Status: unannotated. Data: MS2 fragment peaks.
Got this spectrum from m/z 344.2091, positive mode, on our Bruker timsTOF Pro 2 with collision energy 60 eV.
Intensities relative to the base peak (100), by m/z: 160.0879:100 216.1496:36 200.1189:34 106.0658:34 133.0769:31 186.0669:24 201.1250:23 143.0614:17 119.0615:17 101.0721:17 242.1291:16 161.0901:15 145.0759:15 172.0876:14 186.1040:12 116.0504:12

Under [M+H]+, neutral M equals 344.2091 - 1.0073 = 343.2018 Da.
The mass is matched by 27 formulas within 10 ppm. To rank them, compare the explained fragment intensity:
C18H25N5O2 +2.9 ppm, 87%
C13H23F2N9 -7.6 ppm, 83%
C23H25N3 -8.8 ppm, 74%
The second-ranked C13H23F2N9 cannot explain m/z 101.0721, whereas C18H25N5O2 assigns it as C4H9N2O+.
On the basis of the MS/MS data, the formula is C18H25N5O2 (+2.9 ppm; 9 rings and double bonds).
Explaining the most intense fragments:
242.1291 C14H16N3O+, loss of C4H10N2O
216.1496 C13H18N3+, loss of C5H8N2O2
200.1189 C12H14N3+, loss of C6H12N2O2
186.0669 C10H8N3O+, loss of C8H18N2O
160.0879 C9H10N3+, loss of C9H16N2O2
143.0614 C9H7N2+, loss of C9H19N3O2
119.0615 C7H7N2+, loss of C11H19N3O2
106.0658 C7H8N+, loss of C11H18N4O2
101.0721 C4H9N2O+, loss of C14H17N3O
Rough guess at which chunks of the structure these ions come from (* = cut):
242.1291 *C(=O)Nc1cc(C(C)(C)C)nn1-c1ccccc1
216.1496 *Nc1cc(C(C)(C)C)nn1-c1ccccc1
186.0669 *C(=O)Nc1cc(*)nn1-c1ccccc1
160.0879 *Nc1cc(*)nn1-c1ccccc1
ID: CN(CC(N)=O)CC(=O)Nc1cc(C(C)(C)C)nn1-c1ccccc1  FORMULA: C18H25N5O2
